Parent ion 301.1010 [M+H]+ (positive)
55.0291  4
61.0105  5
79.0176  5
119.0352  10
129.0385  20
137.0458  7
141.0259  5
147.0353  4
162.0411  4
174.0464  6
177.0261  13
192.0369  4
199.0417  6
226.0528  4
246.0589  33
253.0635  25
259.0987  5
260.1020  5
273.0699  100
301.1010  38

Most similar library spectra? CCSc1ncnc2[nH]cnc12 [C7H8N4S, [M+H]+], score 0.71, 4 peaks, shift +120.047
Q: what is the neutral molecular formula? C14H10F2N6
What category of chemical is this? Purines and purine derivatives
What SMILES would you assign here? CCn1cnc2c(Nc3cc(F)cc(F)c3)nc(C#N)nc21
Which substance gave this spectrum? Cruzain-IN-1
MS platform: Orbitrap ID-X, MSn scans merged into one pseudo-MS2
Which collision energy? NCE 20/40/45/60 merged
